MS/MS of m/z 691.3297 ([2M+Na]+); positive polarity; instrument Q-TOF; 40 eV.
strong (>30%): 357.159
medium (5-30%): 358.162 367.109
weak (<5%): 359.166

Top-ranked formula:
C18H23FN2O3
Top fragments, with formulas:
357.159 C18H23FN2NaO3+
Rings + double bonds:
8
